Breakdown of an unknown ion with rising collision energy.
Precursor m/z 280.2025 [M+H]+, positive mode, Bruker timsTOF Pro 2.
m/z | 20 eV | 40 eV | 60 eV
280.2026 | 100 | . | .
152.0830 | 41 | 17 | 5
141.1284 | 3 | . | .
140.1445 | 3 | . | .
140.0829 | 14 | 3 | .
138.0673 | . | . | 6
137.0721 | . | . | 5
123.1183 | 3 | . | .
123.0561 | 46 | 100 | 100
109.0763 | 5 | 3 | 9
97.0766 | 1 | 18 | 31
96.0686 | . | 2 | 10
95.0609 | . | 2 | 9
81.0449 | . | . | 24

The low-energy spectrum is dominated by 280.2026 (C15H26N3O2+), the high-energy spectrum by 123.0561 (C6H7N2O+).
1. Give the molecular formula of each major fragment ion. 152.0830 C7H10N3O+, 140.0829 C6H10N3O+, 123.0561 C6H7N2O+, 97.0766 C5H9N2+, 81.0449 C4H5N2+
2. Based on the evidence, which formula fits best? C15H25N3O2
3. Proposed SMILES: C(C)(C)(C)C1OCCC1CNC(=O)c1cc(C)nn1C
